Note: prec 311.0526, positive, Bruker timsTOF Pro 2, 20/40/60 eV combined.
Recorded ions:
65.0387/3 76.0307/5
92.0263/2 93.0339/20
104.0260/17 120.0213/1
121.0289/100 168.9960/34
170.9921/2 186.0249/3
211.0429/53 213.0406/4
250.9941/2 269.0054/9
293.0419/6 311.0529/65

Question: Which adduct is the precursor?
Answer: [M+H]+
Question: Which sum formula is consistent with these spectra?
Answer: C13H14N2O3S2
Question: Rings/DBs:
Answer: 8
Question: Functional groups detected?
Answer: amide; sulfone; benzene ring; thiazole
Question: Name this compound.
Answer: 4-(propane-2-sulfonyl)-N-(1,3-thiazol-2-yl)benzamide
Question: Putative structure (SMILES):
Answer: CC(C)S(=O)(=O)c1ccc(C(=O)Nc2nccs2)cc1
